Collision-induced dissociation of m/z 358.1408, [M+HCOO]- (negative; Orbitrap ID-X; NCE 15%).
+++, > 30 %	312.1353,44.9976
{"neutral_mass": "313.1426", "fragments": "312.1353 C17H18N3O3-; 44.9976 CHO2-", "formula": "C17H19N3O3", "groups": "amide, benzene ring, imidazole", "smiles": "Cc1nc2c([nH]1)CC(C(=O)NCc1ccc3c(c1)OCO3)CC2"}
